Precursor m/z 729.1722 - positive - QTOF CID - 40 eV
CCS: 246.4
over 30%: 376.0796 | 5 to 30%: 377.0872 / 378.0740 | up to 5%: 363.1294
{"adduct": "[2M+Na]+", "formula": "C14H18F3NO4S"}
